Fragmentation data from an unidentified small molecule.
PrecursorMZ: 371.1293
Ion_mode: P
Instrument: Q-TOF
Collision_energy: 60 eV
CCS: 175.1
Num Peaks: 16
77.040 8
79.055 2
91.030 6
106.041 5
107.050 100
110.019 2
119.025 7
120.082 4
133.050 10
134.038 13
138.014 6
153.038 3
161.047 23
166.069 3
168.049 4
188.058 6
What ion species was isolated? [M+H]+
Formula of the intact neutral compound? C17H18N6O2S
Structure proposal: CN(Cc1ccc(S(C)=O)cc1)C(=O)Nc1cccnc1-n1cncn1
